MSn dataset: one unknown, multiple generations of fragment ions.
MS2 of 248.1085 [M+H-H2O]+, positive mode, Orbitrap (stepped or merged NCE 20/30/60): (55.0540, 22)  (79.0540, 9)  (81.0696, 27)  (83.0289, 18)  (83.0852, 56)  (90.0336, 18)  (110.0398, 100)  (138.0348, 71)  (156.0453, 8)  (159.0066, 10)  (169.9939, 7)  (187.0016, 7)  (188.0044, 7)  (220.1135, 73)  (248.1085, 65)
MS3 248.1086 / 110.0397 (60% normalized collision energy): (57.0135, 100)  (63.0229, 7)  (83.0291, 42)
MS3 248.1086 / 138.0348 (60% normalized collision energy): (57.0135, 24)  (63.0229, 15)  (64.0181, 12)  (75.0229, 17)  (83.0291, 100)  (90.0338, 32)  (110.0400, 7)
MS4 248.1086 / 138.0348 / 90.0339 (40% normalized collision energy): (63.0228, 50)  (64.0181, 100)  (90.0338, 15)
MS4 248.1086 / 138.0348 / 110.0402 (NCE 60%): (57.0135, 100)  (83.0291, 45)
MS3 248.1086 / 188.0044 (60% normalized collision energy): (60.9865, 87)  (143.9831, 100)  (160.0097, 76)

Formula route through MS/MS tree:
C14H15FNO2+, minus C8H10O2 gives C6H5FN+
C14H15FNO2+, minus C7H10O gives C7H5FNO+, minus CHFO gives C6H4N+
C14H15FNO2+, minus C7H10O gives C7H5FNO+, minus CO gives C6H5FN+
FORMULA: C14H16FNO3
SMILES: O=C(O)C1CCCCC1C(=O)Nc1ccccc1F
